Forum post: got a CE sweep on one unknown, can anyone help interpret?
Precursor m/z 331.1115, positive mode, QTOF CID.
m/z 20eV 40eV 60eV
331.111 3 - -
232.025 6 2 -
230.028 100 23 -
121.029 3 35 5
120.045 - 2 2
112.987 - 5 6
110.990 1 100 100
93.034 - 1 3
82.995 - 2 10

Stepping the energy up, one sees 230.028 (C12H8NO2S+) lose its lead to 110.990 (C5H3OS+).
adduct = [M+H]+
fragments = 230.028 C12H8NO2S+, 110.990 C5H3OS+, 82.995 C4H3S+
formula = C17H18N2O3S
smiles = O=C(Nc1ccc(C(=O)NC2CCOCC2)cc1)c1ccsc1
